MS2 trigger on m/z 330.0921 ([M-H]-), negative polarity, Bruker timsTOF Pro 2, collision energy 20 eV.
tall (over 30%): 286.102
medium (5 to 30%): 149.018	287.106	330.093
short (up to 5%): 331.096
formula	C16H17N3O3S
neutral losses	CO2 (carbon dioxide) to 286.102
groups	carboxylic acid; amide; pyrrolidine; thiophene; pyrazole
smiles	O=C(O)C1C2CCCC2CN1C(=O)c1ccc(-c2cc[nH]n2)s1
